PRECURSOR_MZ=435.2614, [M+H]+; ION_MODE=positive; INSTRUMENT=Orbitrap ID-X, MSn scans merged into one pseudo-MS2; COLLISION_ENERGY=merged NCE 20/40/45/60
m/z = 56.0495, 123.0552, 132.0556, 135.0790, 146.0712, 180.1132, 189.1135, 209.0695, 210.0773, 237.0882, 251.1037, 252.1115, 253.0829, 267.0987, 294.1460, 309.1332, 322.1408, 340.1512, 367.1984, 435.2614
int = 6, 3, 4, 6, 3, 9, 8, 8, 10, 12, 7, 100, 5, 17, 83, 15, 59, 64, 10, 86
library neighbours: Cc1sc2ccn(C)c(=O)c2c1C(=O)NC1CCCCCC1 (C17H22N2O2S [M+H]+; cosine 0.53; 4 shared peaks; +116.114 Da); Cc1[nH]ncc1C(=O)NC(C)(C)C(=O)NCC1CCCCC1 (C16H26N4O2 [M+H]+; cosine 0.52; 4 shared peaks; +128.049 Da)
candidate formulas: C23H30N8O (-0.3 ppm), C15H34N10O3S (+1.2 ppm), C21H39ClN2O5 (-1.4 ppm), C19H38ClF3N2O3 (+4.2 ppm), C19H38N4O5S (-5.0 ppm); 37 CHNOPSFCl formulas within 5 ppm
formula: C23H30N8O
name: Ribociclib
smiles: N1(c2ccc(Nc3ncc4cc(C(=O)N(C)C)n(C5CCCC5)c4n3)nc2)CCNCC1
